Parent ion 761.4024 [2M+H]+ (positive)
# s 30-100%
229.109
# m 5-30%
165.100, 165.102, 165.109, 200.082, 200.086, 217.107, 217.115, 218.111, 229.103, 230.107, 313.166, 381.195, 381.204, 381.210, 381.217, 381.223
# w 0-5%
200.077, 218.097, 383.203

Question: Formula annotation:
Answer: C20H24N6O2
Question: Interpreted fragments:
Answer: 381.204 C20H25N6O2+, 229.109 C12H13N4O+, 217.107 C11H13N4O+, 200.082 C11H10N3O+, 165.102 C9H13N2O+
Question: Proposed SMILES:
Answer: C(=O)(NCC1CCCOC1c1cn[nH]c1)c1cnn(-c2ccccn2)c1CC
Question: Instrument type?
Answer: Bruker timsTOF Pro 2
Question: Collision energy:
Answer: 40 eV
